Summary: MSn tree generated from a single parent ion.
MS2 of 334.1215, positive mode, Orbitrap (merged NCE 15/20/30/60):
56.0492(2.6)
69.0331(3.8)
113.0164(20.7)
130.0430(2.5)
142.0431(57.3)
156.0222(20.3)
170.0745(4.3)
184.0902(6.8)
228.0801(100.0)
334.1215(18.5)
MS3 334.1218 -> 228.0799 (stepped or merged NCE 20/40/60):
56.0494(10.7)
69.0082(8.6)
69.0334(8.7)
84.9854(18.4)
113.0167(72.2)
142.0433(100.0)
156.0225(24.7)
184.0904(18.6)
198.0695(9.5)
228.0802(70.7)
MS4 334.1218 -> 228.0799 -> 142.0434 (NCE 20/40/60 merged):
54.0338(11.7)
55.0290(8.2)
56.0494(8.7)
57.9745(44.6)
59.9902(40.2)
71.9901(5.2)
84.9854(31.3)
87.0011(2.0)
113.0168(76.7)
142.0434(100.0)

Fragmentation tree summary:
C16H20N3O3S+ -(C7H6O)-> C9H14N3O2S+ -(C4H6O2)-> C5H8N3S+
ADDUCT	[M+H]+
FORMULA	C16H19N3O3S
SMILES	CCc1nnc(NC(=O)C2(C)COC(c3ccccc3)OC2)s1
